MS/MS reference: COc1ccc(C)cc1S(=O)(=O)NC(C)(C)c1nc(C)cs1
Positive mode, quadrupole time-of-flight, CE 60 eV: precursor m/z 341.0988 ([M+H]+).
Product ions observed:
peaks <- data.frame(mz = c(140.054, 100.023, 73.012, 112.023),
  i = c(100, 10, 10, 9))
